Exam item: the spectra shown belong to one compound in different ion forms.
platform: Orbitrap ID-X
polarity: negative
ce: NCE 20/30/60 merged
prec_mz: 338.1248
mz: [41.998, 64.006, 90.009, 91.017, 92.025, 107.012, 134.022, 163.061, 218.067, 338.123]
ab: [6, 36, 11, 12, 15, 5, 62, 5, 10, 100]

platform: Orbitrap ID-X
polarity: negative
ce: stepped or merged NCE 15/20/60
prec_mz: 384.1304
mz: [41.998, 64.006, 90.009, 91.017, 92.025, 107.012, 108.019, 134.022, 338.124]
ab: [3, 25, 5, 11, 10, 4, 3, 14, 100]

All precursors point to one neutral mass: 339.1321 from 338.1248 as [M-H]-, 339.1322 from 384.1304 as [M+HCOO]-.
Q: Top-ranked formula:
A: C17H17N5O3
Q: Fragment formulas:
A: from the [M-H]- precursor, 218.067 C9H8N5O2-; 163.061 C7H7N4O-; 134.022 C5H2N4O-; 41.998 CNO-
Q: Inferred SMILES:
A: CCOc1nccn2c(CNC(=O)c3ccc(C(C)=O)cc3)nnc12
